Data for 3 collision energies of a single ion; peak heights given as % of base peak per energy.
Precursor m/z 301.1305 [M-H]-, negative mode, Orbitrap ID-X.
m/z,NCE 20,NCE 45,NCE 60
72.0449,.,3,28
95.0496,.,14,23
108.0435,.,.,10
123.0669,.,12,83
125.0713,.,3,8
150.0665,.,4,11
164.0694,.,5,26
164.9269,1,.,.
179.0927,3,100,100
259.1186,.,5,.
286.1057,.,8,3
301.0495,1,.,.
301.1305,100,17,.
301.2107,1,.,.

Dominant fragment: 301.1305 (C15H17N4O3-) at low energy, 179.0927 (C8H11N4O-) at high energy.
{"fragments": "179.0927 C8H11N4O-; 164.0694 C7H8N4O-; 150.0665 C7H8N3O-; 123.0669 C5H7N4-; 95.0496 C6H7O-; 72.0449 C3H6NO-", "formula": "C15H18N4O3", "smiles": "Cc1cc(C(=O)Nc2nn(C)c3c2CC(C)C(=O)N3)c(C)o1"}
